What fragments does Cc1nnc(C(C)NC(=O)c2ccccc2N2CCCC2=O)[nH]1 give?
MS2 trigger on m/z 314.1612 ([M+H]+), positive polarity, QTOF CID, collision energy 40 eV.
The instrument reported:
Intense (above 30% of base peak): m/z 188.0714 [C11H10NO2+], 160.0768 [C10H10NO+]
Moderate (5-30%): m/z 132.0816 [C9H10N+], 187.0874 [C11H11N2O+]
Faint (below 5%): m/z 117.0582 [C8H7N+]
CCS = 169.5
